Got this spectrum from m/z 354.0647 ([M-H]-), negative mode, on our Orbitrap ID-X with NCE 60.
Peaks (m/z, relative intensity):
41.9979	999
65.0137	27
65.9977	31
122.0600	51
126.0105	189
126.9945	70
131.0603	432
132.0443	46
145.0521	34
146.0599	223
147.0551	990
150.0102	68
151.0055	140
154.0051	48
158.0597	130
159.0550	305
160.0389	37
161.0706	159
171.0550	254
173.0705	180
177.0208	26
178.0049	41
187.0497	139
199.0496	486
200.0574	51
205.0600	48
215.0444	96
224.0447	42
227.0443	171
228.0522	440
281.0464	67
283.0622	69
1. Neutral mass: 355.0724
2. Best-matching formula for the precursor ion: C18H13ClN3O3-
3. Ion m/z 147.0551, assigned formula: C8H7N2O-
4. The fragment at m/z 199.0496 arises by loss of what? C7H6ClNO
5. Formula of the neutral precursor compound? C18H14ClN3O3
6. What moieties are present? lactam; benzene ring; pyridine; furan; aryl chloride
7. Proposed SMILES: Cc1cc(C)c2c3c(oc2n1)C(=O)N(c1cccc(Cl)c1)CC(=O)N3
